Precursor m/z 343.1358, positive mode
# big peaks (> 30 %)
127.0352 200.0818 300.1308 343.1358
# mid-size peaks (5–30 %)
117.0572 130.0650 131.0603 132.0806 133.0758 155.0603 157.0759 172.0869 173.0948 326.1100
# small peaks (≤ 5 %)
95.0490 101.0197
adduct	[M+H]+
neutral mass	342.1292
candidate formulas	C18H16F2N4O (-2.0 ppm), C15H22F4O2S (+2.5 ppm), C13H28ClN2O2PS (-3.6 ppm), C11H21F2N4O4P (+4.9 ppm); 33 CHNOPSFCl formulas within 5 ppm
formula	C18H16F2N4O
groups	urea, benzene ring, pyrazole, aryl fluoride
smiles	Cc1cc(NC(=O)NCc2ccc(F)c(F)c2)nn1-c1ccccc1
instrument	Orbitrap ID-X, MSn scans merged into one pseudo-MS2
collision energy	stepped or merged NCE 15/20/30/40/60
